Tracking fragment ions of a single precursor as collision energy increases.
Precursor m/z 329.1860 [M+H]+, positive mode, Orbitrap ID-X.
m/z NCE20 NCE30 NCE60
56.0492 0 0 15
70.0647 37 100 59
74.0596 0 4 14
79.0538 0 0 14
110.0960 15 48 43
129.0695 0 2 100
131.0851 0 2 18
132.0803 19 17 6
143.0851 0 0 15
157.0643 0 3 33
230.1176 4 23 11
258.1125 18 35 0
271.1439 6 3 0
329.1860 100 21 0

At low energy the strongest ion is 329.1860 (C19H25N2O3+), but at high energy 129.0695 (C10H9+) outgrows it.
FRAGMENTS: 258.1125 C15H16NO3+; 230.1176 C14H16NO2+; 157.0643 C11H9O+; 143.0851 C11H11+; 132.0803 C9H10N+; 131.0851 C10H11+; 129.0695 C10H9+; 110.0960 C7H12N+
FORMULA: C19H24N2O3
SMILES: CN(CC(O)CN1C(=O)CC2(CCc3ccccc32)C1=O)C1CC1
NAME: 1'-{3-[cyclopropyl(methyl)amino]-2-hydroxypropyl}-2,3-dihydrospiro[indene-1,3'-pyrrolidine]-2',5'-dione
